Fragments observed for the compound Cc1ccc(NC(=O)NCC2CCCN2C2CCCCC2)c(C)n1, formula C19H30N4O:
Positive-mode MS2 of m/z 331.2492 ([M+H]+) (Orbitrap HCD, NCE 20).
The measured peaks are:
101.107 (26, C5H13N2+), 149.071 (74, C8H9N2O+), 166.159 (91, C11H20N+), 183.186 (328, C11H23N2+), 331.249 (999, C19H31N4O+)
